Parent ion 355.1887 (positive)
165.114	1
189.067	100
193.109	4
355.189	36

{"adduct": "[M+H]+", "candidate_formulas": "C16H35O2PS2 (-0.5 ppm), C18H22N6O2 (+2.8 ppm), C10H26N8O4S (+4.7 ppm), C26H23F (+8.6 ppm); 51 CHNOPSFCl formulas within 10 ppm", "formula": "C18H22N6O2", "smiles": "CCn1c(=O)[nH]c2cc(C(=O)N3CCC(c4nncn4C)CC3)ccc21", "instrument": "Bruker timsTOF Pro 2", "collision_energy": "20 eV", "ccs": "190.6"}
